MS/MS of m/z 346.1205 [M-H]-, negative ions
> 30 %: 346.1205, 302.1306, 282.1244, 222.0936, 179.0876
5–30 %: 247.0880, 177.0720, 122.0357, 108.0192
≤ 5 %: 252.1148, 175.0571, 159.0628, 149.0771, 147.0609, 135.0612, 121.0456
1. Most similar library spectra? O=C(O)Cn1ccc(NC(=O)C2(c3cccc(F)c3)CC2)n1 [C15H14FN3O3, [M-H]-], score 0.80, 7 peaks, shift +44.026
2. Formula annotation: C17H18FN3O4
3. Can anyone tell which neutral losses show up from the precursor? CO2 (carbon dioxide) to 302.1306
4. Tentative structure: O=C(O)Cn1ccc(NC(=O)C2(c3cccc(F)c3)CCOCC2)n1
5. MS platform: Bruker timsTOF Pro 2
6. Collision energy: stepped 20/40/60 eV
7. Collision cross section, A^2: 198.3
